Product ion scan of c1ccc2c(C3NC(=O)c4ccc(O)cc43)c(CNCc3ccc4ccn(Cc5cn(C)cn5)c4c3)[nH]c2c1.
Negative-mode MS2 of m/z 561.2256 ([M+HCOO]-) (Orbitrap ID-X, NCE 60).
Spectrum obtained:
275.0831:7[C17H11N2O2-] 247.0869:11[C16H11N2O-] 246.0798:7 232.0761:100[C16H10NO-] 231.0685:30
